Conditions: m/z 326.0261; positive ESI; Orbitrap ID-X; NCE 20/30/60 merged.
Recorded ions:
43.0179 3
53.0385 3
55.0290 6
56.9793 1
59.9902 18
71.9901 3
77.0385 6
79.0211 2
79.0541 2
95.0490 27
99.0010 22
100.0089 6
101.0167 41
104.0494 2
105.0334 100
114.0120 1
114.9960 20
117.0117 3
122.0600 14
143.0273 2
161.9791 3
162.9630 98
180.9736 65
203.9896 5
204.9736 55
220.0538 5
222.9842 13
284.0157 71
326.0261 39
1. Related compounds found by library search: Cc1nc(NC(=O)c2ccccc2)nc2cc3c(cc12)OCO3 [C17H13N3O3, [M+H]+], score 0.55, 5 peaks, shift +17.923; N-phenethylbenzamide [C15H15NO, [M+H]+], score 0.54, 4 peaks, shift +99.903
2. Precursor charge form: [M+H]+
3. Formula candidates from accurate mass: C11H13ClFNO5S (+0.4 ppm), C12H11N3O4S2 (-0.8 ppm), C11H6F2N5O3P (+3.7 ppm); 44 CHNOPSFCl formulas within 5 ppm
4. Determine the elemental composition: C12H11N3O4S2
5. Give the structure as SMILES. CC(=O)Nc1ncc(S(=O)(=O)NC(=O)c2ccccc2)s1
